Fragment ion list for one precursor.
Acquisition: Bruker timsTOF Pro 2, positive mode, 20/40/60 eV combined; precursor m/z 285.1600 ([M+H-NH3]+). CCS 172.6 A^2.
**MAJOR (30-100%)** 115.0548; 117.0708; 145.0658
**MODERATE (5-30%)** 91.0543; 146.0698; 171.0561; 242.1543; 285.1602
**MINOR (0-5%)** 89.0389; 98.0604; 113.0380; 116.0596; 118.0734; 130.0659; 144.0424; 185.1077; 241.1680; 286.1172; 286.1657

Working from [M+H-NH3]+: M = 285.1600 + 16.0193 = 301.1793 Da.
There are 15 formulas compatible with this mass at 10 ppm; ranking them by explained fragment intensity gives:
C17H23N3O2 +0.8 ppm, 94%
C13H19N9 +9.7 ppm, 89%
C8H25FN7O2P +0.4 ppm, 86%
Peak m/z 242.1543 is consistent with C16H20NO+, a subformula of C17H23N3O2 but not of C13H19N9.
Taking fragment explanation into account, C17H23N3O2 ranks highest (+0.8 ppm; RDBE 8).
Top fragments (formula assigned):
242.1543 C16H20NO+, loss of isocyanic acid (CHNO)
145.0658 C10H9O+, loss of C7H12N2O
117.0708 C9H9+, loss of C8H12N2O2
115.0548 C9H7+, loss of C8H14N2O2
91.0543 C7H7+, loss of C10H14N2O2; benzyl/tropylium
Candidate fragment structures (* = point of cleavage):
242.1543 *CC1CCCCN1C(=O)c1cccc2c1CCC2
145.0658 *C(=O)c1cccc2c1CCC2
117.0708 *c1cccc2c1CCC2
115.0548 *c1cccc2c1CCC2
Spectrum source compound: NC(=O)NCC1CCCCN1C(=O)c1cccc2c1CCC2, C17H23N3O2.
